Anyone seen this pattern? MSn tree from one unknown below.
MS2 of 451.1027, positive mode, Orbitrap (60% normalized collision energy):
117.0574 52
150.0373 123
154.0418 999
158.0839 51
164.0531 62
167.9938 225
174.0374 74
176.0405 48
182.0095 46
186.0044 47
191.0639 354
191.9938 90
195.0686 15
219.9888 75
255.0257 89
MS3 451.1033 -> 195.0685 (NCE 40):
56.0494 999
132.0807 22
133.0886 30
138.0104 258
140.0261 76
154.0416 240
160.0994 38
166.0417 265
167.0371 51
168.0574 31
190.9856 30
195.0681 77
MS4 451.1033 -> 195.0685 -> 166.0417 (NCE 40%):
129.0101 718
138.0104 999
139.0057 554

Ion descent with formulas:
C20H24ClN4O2S2+ -(C10H12N2O2S2)-> C10H12ClN2+ -(CH3N)-> C9H9ClN+
Adduct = [M+H]+
Formula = C20H23ClN4O2S2
Smiles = Cc1cc(-c2c(C)sc(C)c2S(=O)(=O)N2CCN(c3cccc(Cl)c3)CC2)n[nH]1
Name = 1-(3-CHLOROPHENYL)-4-{[2,5-DIMETHYL-4-(3-METHYL-1H-PYRAZOL-5-YL)THIOPHEN-3-YL]SULFONYL}PIPERAZINE
